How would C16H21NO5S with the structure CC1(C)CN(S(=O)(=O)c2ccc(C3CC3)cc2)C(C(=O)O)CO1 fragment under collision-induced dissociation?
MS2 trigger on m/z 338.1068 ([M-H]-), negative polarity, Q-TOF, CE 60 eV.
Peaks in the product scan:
m/z;intensidad;asignación
117.072;100;C9H9-
181.033;73;C9H9O2S-
133.066;40;
63.964;28;O2S-
77.978;22;CH2O2S-
197.027;15;
158.097;12;
79.958;11;O3S-
132.081;8;
222.057;8;
132.059;5;
156.081;5;
